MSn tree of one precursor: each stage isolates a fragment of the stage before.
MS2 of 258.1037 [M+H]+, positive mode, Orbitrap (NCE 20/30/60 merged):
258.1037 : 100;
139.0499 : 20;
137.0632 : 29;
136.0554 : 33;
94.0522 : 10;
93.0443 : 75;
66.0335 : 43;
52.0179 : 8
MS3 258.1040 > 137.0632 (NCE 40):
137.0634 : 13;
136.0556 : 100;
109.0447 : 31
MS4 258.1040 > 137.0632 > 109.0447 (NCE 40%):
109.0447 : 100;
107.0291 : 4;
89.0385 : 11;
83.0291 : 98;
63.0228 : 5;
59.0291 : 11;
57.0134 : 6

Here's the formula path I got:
C14H13FN3O+ -(C6H5N2O)-> C8H8FN+ -(CH2N)-> C7H6F+
Formula	C14H12FN3O
Smiles	Cc1cc(C(=O)N2CCc3cc(F)ccc32)ncn1
